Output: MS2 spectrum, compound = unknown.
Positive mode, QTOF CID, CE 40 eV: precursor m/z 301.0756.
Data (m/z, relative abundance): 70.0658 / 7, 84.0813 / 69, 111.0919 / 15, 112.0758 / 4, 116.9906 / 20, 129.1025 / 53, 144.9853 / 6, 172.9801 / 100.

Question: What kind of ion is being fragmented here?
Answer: [M+H]+
Question: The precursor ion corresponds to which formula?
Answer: C13H15ClFN2O3+
Question: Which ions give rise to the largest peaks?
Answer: 172.9801 C7H3ClFO2+, 144.9853 C6H3ClFO+, 129.1025 C6H13N2O+, 116.9906 C5H3ClF+, 112.0758 C6H10NO+, 111.0919 C6H11N2+, 84.0813 C5H10N+, 70.0658 C4H8N+
Question: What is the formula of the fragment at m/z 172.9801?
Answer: C7H3ClFO2+
Question: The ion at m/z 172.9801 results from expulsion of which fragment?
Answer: C6H12N2O
Question: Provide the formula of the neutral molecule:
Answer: C13H14ClFN2O3
Question: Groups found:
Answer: amide, lactam, phenol, benzene ring, aryl fluoride, aryl chloride
Question: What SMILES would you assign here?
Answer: N1(C)CCCC(NC(=O)c2cc(F)cc(Cl)c2O)C1=O
